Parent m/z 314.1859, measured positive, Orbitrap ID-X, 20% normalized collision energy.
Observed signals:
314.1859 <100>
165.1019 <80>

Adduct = [M+H]+
Neutral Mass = 313.1790
Candidate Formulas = C18H23N3O2 (-1.3 ppm), C10H25ClFN7O (-2.2 ppm), C11H23N9S (-3.5 ppm); 13 CHNOPSFCl formulas within 5 ppm
Formula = C18H23N3O2
Precursor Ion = C18H24N3O2+
